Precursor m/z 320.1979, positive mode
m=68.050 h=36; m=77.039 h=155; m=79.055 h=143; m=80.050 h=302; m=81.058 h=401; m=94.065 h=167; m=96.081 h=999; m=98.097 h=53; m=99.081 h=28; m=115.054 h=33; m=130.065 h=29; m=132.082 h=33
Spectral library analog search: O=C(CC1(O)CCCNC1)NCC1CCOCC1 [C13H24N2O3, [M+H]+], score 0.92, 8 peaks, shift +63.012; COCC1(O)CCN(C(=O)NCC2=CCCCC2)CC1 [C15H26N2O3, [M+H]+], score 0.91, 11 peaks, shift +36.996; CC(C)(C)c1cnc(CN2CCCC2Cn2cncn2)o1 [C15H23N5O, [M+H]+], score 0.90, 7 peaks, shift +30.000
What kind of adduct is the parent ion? [M+H]+
Which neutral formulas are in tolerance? C14H26FN3O4 (-0.3 ppm), C10H25N9OS (+1.1 ppm), C17H25N3O3 (+3.2 ppm); 17 CHNOPSFCl formulas within 10 ppm
Anyone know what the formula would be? C17H25N3O3
Write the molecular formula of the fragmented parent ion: C17H26N3O3+
Fragment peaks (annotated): 96.081 C6H10N+, 81.058 C5H7N+, 80.050 C5H6N+
Substructure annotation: alcohol; methoxy; primary amine; urea; benzene ring; piperidine
Report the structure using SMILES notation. N1(C(=O)NC2Cc3ccccc3C2N)CCC(O)(COC)CC1
Identified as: N-[(1R,2R)-1-amino-2,3-dihydro-1H-inden-2-yl]-4-hydroxy-4-(methoxymethyl)piperidine-1-carboxamide
Instrument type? Bruker timsTOF Pro 2
Which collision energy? 60 eV
Collision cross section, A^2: 181.7
